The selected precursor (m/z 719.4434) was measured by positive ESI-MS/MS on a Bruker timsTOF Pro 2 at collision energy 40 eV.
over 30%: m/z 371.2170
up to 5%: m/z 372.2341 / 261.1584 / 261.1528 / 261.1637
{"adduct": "[2M+Na]+", "neutral_mass": "348.2274", "formula": "C17H28N6O2", "rdbe": "7", "smiles": "CC1CN(C(=O)C2CCN(Cc3nnnn3C3CC3)CC2)CC(C)O1"}
